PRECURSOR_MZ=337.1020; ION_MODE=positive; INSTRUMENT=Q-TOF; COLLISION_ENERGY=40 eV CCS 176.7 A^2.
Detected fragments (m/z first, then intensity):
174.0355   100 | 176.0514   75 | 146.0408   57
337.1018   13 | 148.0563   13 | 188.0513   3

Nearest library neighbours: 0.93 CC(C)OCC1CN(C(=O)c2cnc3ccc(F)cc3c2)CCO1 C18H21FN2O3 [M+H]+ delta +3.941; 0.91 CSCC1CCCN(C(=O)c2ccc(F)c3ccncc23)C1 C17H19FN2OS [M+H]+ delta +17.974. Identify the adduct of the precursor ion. [M+H]+. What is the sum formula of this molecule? C16H17FN2O3S. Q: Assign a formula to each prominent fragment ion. 176.0514 C10H7FNO+, 174.0355 C10H5FNO+, 148.0563 C9H7FN+, 146.0408 C9H5FN+. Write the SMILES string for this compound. c1(C(=O)N2CCS(=O)(=O)CC(C)C2)cnc2ccc(F)cc2c1.
